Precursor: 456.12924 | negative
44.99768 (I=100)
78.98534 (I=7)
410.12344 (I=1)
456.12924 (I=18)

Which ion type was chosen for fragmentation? [M+HCOO]-
If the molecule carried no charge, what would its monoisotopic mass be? 411.1327
Which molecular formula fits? C17H24F3NO5S
Structure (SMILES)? CN(C1c2cc(OCCCC(F)(F)F)ccc2OC(C)(C)C1O)S(C)(=O)=O
Instrument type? Orbitrap ID-X
Collision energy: NCE 15
